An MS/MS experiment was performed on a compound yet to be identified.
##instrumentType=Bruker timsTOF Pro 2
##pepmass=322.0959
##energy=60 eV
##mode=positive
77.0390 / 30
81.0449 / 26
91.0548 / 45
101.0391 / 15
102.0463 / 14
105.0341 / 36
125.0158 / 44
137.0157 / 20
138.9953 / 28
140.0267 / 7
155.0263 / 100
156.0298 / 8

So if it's [M+H]+, the molecule itself is 322.0959 - 1.0073 = 321.0886 Da.
66 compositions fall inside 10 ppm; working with C15H16ClN3O3 (+1.9 ppm; RDBE 9).
Fragment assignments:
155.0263 C8H8ClO+, loss of C7H9N3O2
140.0267 C7H7ClN+, loss of C8H10N2O3
137.0157 C8H6Cl+, loss of C7H11N3O3
125.0158 C7H6Cl+, loss of C8H11N3O3; chlorobenzyl
102.0463 C8H6+, loss of C7H11ClN3O3
101.0391 C8H5+, loss of C7H12ClN3O3
91.0548 C7H7+, loss of C8H10ClN3O3; benzyl/tropylium
81.0449 C4H5N2+, loss of C11H12ClNO3
77.0390 C6H5+, loss of C9H12ClN3O3; phenyl
Fragmentation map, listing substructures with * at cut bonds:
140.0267 *NC(*)c1ccccc1Cl
137.0157 *CC(*)c1ccccc1Cl
125.0158 *C(*)c1ccccc1Cl
81.0449 *Cn1cccn1
Assigned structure COC(=O)CC(NC(=O)Cn1cccn1)c1ccccc1Cl; molecular formula C15H16ClN3O3.
